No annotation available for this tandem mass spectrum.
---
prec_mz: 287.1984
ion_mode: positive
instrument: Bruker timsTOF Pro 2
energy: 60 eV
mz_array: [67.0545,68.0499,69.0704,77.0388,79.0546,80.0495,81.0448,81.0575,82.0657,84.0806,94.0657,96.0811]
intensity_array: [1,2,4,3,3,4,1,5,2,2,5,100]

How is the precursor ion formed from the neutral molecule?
[M+H]+
Neutral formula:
C15H22N6
What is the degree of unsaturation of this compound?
8
Contained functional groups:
tertiary amine; pyrrolidine; pyrazole
Structure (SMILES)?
Cn1c(CN2CCCC2Cn2cccn2)nnc1C1CC1
